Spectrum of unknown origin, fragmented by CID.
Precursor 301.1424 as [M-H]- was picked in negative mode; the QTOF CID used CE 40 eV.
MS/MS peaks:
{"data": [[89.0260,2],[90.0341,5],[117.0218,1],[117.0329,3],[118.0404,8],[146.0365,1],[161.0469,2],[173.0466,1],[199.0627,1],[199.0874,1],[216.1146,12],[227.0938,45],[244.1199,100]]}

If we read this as [M-H]-, the neutral should be 301.1424 + 1.0073 = 302.1497 Da.
Accurate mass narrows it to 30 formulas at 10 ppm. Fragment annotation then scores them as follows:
C14H18N6O2 +1.8 ppm, 100%
C11H19FN6O3 -2.0 ppm, 97%
C9H19ClN10 +4.7 ppm, 100%
C11H24F2N2O3S +7.0 ppm, 94%
C12H17F3N6 +9.9 ppm, 99%
No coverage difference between C14H18N6O2 and C9H19ClN10 was observed; formula = C14H18N6O2 (+1.8 ppm, RDBE 9).
Subformula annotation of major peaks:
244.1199 C12H14N5O-, loss of C2H3NO
227.0938 C12H11N4O-, loss of C2H6N2O
118.0404 C6H4N3-, loss of C8H13N3O2
90.0341 C6H4N-, loss of C8H13N5O2
Annotated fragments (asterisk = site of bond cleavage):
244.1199 *NC1CCN(C(=O)c2cccc3nn[nH]c23)CC1
227.0938 *C1CCN(C(=O)c2cccc3nn[nH]c23)CC1
118.0404 *c1cccc2nn[nH]c12
The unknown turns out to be 1-[1-(1H-1,2,3-benzotriazole-7-carbonyl)piperidin-4-yl]-3-methylurea; its formula is C14H18N6O2 and its SMILES is O=C(c1cccc2nn[nH]c12)N1CCC(NC(=O)NC)CC1.
